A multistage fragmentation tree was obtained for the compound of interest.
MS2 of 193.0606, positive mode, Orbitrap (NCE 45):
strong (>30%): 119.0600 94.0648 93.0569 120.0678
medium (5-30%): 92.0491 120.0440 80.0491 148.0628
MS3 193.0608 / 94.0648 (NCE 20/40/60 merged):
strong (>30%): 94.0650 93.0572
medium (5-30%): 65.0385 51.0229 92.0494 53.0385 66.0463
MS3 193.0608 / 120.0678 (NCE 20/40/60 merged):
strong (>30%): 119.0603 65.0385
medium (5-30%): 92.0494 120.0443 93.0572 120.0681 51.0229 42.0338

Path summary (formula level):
C9H9N2O3+, minus C2HO3 gives C7H8N2+
adduct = [M+H]+
formula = C9H8N2O3
smiles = Cn1cc(-c2ccc(C(=O)O)o2)cn1
